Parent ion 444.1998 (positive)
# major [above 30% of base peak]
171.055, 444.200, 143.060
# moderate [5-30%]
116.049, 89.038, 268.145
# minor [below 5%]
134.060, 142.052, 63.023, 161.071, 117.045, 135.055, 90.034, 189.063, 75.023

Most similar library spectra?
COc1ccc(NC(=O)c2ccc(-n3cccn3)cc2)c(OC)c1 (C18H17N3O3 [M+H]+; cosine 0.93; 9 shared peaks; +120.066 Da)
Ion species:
[M+H]+
Neutral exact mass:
443.1933
Formula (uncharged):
C23H24F3N5O
Predicted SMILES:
CN(CC1CCN(C(=O)c2cccc(-n3cccn3)c2)CC1)c1cc(C(F)(F)F)ccn1
Which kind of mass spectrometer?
Orbitrap ID-X, MSn scans merged into one pseudo-MS2
Which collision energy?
merged NCE 20/40/45/60
